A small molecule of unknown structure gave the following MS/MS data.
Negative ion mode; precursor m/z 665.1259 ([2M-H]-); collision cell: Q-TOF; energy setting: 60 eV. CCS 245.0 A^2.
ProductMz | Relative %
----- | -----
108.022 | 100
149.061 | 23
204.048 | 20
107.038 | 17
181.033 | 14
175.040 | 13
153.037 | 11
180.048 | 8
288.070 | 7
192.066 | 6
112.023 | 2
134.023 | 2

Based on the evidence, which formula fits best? C16H15NO5S
What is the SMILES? CC1Oc2ccccc2OC1C(=O)NCc1ccc(C(=O)O)s1
